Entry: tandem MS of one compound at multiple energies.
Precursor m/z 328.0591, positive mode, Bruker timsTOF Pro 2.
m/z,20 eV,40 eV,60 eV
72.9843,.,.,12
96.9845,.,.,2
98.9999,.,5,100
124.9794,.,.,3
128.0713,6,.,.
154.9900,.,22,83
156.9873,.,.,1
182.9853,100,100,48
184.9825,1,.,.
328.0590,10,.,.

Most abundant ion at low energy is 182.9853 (C8H4ClO3+); at high energy it is 98.9999 (C5H4Cl+).
1. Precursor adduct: [M+H]+
2. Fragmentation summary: 182.9853 C8H4ClO3+, 154.9900 C7H4ClO2+, 98.9999 C5H4Cl+
3. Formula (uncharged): C14H14ClNO6
4. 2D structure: c12cc(C(=O)N3CCOC(CC(=O)O)C3)cc(Cl)c1OCO2
